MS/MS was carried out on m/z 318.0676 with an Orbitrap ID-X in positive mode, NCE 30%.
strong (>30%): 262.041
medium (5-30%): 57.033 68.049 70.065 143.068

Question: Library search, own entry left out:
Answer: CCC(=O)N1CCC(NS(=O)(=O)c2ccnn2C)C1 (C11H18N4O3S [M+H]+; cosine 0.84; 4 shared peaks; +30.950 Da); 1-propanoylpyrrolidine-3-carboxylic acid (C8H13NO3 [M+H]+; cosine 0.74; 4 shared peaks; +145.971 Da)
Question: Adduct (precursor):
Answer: [M+H]+
Question: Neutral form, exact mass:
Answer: 317.0601
Question: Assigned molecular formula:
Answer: C12H16ClN3O3S
Question: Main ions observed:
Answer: 262.041 C9H13ClN3O2S+, 70.065 C4H8N+, 68.049 C4H6N+, 57.033 C3H5O+
Question: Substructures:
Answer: amide, sulfonamide, pyridine, pyrrolidine, aryl chloride
Question: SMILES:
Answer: CCC(=O)N1CCC(NS(=O)(=O)c2cncc(Cl)c2)C1
